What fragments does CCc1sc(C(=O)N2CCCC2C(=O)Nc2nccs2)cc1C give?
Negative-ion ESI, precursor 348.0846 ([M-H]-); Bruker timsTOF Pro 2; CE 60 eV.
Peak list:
dominant [> 30 %]: 97.9948 [C3H2N2S-]	99.0026 [C3H3N2S-]	125.0422 [C7H9S-]	138.0672	290.0998
intermediate [5–30 %]: 65.0142	121.0380	136.0493	136.0562	275.0728
minor [≤ 5 %]: 144.0447	162.0693	275.0776
